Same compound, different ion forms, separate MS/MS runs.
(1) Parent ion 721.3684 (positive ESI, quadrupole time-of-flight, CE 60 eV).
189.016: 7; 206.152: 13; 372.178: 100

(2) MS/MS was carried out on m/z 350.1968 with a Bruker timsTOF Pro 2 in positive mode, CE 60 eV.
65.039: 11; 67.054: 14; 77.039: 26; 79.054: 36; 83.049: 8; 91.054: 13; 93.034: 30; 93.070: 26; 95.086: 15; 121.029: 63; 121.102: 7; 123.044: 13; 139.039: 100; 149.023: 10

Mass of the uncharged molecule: 349.1896 from 721.3684 as [2M+Na]+, 349.1895 from 350.1968 as [M+H]+.
Q: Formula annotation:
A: C19H27NO5
Q: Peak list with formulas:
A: from the [M+H]+ precursor, 139.039 C7H7O3+, 121.029 C7H5O2+, 93.034 C6H5O+, 79.054 C6H7+, 77.039 C6H5+
Q: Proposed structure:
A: CCOC1CC(NC(=O)c2c(C)coc2CC(=O)O)C12CCCCC2
